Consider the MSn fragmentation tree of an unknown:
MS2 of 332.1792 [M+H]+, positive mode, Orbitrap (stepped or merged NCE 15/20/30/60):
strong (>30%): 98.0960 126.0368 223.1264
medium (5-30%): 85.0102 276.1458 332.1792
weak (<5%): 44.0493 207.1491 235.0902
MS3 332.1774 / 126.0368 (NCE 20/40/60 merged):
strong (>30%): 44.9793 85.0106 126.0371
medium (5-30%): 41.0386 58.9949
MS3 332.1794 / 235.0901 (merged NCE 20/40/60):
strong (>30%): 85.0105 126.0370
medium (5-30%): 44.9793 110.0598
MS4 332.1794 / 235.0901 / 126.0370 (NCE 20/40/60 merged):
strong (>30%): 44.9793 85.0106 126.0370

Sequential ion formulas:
C18H26N3OS+, minus C12H18N2O gives C6H8NS+
Formula	C18H25N3OS
Smiles	Cc1cc(OCC2CCCN(Cc3sc(C)nc3C)C2)ccn1
